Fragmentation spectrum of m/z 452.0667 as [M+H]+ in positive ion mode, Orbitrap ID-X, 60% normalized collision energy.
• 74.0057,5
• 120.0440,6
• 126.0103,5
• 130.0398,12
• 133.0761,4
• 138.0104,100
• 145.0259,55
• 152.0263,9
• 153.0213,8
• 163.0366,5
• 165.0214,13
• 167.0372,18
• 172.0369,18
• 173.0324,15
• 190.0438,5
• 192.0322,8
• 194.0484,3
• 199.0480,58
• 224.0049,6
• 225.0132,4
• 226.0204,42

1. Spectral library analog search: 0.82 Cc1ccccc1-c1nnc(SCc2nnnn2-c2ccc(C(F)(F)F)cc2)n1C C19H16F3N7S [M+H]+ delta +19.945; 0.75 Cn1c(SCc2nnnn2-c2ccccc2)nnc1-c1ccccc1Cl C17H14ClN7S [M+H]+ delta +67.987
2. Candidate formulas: C18H13ClF3N7S (+0.1 ppm), C17H11F6N3O5 (-1.9 ppm), C21H6F5N7 (-2.4 ppm); 180 CHNOPSFCl formulas within 5 ppm
3. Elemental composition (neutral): C18H13ClF3N7S
4. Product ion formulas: 226.0204 C9H9ClN3S+; 224.0049 C9H7ClN3S+; 194.0484 C9H9ClN3+; 192.0322 C9H7ClN3+; 190.0438 C9H8N3S+; 145.0259 C7H4F3+; 130.0398 C7H4N3+
5. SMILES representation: Cn1c(SCc2nnnn2-c2ccc(C(F)(F)F)cc2)nnc1-c1ccccc1Cl
